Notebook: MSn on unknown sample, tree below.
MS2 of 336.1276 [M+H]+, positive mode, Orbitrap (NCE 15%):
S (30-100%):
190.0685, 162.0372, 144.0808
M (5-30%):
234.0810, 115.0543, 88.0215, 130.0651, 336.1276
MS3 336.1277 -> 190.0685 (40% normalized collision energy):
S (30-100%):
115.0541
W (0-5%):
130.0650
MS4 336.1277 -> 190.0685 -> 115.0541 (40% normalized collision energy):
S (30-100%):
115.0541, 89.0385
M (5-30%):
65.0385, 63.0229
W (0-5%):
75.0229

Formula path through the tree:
C18H18N5S+ -(C7H6N4)-> C11H12NS+ -(C2H5NS)-> C9H7+
1. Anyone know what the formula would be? C18H17N5S
2. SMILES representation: C(#Cc1ccccc1)CNCCSc1nnnn1-c1ccccc1
